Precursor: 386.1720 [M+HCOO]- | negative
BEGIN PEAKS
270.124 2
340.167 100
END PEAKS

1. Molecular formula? C19H23N3O3
2. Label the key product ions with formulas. 340.167 C19H22N3O3-
3. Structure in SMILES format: CCCC(=O)N1CCCC(C(=O)Nc2cccc3c(=O)[nH]ccc23)C1
4. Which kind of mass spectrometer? Orbitrap ID-X
5. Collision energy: 15% (normalized)
